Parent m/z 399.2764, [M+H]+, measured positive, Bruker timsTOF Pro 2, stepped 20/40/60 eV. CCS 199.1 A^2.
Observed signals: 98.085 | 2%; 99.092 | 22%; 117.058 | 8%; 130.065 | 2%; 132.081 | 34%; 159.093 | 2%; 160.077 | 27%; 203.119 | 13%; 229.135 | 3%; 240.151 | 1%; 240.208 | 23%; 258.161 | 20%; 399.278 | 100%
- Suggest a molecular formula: C23H34N4O2
- Suggested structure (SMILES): CN(C(=O)CN1CCN(C(=O)C2CCCc3cccnc32)CC1)C1CCCCC1
